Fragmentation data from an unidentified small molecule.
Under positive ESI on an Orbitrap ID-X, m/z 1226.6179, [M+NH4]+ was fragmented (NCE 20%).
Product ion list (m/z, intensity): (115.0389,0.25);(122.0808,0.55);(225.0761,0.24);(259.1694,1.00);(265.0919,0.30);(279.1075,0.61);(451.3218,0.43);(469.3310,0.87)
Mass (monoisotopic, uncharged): 1208.5826. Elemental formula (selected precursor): C57H96NO27+. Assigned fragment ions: 279.1075 C11H19O8+, 265.0919 C10H17O8+, 115.0389 C5H7O3+. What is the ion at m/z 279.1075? C11H19O8+. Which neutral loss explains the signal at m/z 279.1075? C46H77NO19. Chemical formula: C57H92O27. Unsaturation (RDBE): 12. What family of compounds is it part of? Lipids and lipid-like molecules > Prenol lipids > Terpene glycosides. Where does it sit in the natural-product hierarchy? Terpenoids > Triterpenoids. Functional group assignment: ester, alcohol, glycoside. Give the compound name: Butyroside A. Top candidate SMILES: CC1OC(OC2C(OC(=O)C34CCC(C)(C)CC3C3=CCC5C6(C)CC(O)C(OC7OC(CO)C(O)C(O)C7O)C(C)(CO)C6C(O)CC5(C)C3(C)CC4)OCC(O)C2O)C(O)C(O)C1OC1OCC(O)C(OC2OCC(O)(CO)C2O)C1O.
